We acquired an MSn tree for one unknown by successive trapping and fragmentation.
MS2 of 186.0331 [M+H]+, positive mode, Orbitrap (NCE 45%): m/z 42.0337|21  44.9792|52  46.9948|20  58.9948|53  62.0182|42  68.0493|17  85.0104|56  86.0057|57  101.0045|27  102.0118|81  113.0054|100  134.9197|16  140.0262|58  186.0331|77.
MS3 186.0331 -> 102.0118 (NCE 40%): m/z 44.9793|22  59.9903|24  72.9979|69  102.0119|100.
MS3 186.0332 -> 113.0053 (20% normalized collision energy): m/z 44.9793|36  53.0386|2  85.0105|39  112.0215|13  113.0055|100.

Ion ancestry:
C6H8N3O2S+ -(C4H4O2)-> C2H4N3S+
1. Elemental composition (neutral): C6H7N3O2S
2. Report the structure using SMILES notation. O=C(O)C1CSc2cnnn2C1
